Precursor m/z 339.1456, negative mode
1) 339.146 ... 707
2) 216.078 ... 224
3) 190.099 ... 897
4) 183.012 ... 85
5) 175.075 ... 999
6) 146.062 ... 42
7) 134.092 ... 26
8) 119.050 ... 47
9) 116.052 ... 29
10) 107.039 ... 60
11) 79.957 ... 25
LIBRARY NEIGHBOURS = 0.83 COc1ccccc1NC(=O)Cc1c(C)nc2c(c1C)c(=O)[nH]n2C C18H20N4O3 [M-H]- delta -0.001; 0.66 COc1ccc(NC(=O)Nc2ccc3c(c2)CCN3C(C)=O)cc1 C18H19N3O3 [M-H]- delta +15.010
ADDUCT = [M-H]-
CANDIDATE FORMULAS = C18H20N4O3 (-2.0 ppm), C10H22ClFN8O2 (-2.8 ppm), C18H23ClF2N2 (+3.2 ppm), C11H25N4O6P (+5.0 ppm), C13H26ClFN4OS (+8.5 ppm); 52 CHNOPSFCl formulas within 10 ppm
FORMULA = C18H20N4O3
PRECURSOR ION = C18H19N4O3-
RDBE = 11
SMILES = COc1ccc(NC(=O)Cc2c(C)nc3c(c2C)c(=O)[nH]n3C)cc1
NAME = N-(4-methoxyphenyl)-2-{1,4,6-trimethyl-3-oxo-1H,2H,3H-pyrazolo[3,4-b]pyridin-5-yl}acetamide
INSTRUMENT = Bruker timsTOF Pro 2
COLLISION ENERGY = stepped 20/40/60 eV
CCS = 194.3
